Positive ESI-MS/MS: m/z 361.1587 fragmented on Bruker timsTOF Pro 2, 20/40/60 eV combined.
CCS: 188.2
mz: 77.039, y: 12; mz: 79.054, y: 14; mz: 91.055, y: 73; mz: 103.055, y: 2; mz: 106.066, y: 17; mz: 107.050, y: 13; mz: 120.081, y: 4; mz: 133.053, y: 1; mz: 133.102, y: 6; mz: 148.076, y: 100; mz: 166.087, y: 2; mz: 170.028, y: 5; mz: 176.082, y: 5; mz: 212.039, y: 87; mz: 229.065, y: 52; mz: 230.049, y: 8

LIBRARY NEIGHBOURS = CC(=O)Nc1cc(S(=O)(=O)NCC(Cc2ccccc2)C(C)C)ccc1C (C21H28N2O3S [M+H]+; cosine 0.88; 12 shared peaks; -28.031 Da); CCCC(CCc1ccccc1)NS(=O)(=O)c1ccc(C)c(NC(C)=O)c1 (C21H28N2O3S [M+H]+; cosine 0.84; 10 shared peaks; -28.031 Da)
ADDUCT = [M+H]+
FORMULA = C19H24N2O3S
RDBE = 9
SMILES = CC(=O)Nc1cc(S(=O)(=O)NC(C)CCc2ccccc2)ccc1C
